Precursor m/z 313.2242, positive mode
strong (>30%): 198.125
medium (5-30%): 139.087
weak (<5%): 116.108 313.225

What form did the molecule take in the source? [M+H]+. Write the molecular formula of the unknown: C15H28N4O3. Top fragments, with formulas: 198.125 C9H16N3O2+; 139.087 C7H11N2O+. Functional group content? amide; tertiary amine; urea; piperidine; morpholine. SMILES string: C1(C)CN(C(=O)NC2CCN(CC(=O)NC)CC2)CC(C)O1. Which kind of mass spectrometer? Bruker timsTOF Pro 2. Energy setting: 20 eV. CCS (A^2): 181.7.
